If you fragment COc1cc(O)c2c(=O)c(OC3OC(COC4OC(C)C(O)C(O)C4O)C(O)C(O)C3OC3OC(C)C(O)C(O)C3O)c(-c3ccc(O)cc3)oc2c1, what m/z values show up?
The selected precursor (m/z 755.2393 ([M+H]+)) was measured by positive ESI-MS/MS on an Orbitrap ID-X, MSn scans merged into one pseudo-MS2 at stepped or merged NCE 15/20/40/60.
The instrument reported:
**S [over 30%]** 301.071 [C16H13O6+]
**M [5 to 30%]** 107.049, 121.028 [C7H5O2+], 124.016 [C6H4O3+], 167.034 [C8H7O4+], 258.052 [C14H10O5+], 286.047 [C15H10O6+], 463.124 [C22H23O11+]
**W [up to 5%]** 71.049 [C4H7O+], 85.028 [C4H5O2+], 129.054 [C6H9O3+], 134.036 [C8H6O2+], 179.034 [C9H7O4+], 212.047, 257.045 [C14H9O5+]
